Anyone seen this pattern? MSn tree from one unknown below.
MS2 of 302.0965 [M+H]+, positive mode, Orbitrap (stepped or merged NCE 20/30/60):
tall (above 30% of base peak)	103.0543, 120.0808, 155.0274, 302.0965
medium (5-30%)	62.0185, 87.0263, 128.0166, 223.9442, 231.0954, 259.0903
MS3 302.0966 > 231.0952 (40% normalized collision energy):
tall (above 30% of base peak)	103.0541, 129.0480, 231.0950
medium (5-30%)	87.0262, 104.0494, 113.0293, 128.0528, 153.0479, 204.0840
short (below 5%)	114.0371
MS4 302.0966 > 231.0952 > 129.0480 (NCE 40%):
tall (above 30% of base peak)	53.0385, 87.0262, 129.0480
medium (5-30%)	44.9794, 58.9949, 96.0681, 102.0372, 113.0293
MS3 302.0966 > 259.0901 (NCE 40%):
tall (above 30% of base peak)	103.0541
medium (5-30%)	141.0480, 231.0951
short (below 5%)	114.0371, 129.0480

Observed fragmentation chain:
C15H16N3O2S+ -(C2HNO2)-> C13H15N2S+ -(C8H6)-> C5H9N2S+
C15H16N3O2S+ -(CHNO)-> C14H15N2OS+
1. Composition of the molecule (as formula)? C15H15N3O2S
2. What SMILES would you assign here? Cc1nc(N2C(=O)NC(C)(c3ccccc3)C2=O)sc1C
